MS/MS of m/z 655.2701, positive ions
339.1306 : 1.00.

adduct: [2M+Na]+
formula: C15H19F3N2O2
precursor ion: C30H38F6N4NaO4+
instrument: Bruker timsTOF Pro 2
collision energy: stepped 20/40/60 eV
ccs: 247.7
